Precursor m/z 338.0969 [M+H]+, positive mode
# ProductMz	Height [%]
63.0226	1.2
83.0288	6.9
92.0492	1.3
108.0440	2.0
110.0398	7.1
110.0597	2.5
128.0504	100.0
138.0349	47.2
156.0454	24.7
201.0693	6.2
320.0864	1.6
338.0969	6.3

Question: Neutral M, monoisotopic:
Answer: 337.0896
Question: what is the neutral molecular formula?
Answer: C15H16FN3O3S
Question: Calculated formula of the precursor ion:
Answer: C15H17FN3O3S+
Question: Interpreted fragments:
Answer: 201.0693 C8H13N2O2S+; 138.0349 C7H5FNO+; 110.0398 C6H5FN+
Question: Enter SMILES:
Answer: CN(C)S(=O)(=O)c1cccc(NC(=O)Cc2ccc(F)cn2)c1
Question: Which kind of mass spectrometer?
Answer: Orbitrap ID-X
Question: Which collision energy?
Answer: NCE 20/30/60 merged
